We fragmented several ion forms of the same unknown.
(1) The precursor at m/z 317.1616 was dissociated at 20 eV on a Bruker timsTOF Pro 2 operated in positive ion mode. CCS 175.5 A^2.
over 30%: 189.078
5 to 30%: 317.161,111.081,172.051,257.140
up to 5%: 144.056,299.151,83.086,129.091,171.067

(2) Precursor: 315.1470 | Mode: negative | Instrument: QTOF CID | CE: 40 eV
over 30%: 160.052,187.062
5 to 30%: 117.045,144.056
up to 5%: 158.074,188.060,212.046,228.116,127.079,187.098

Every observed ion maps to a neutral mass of 316.1543 from 317.1616 as [M+H]+; 316.1543 from 315.1470 as [M-H]-.
FORMULA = C16H20N4O3
FRAGMENTS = from the [M+H]+ precursor, 257.140 C14H17N4O+; 189.078 C9H9N4O+; 172.051 C9H6N3O+; 144.056 C8H6N3+; 111.081 C7H11O+
SMILES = CC(C)C(C)(CC(=O)O)NC(=O)c1cc(-n2cccn2)ccn1
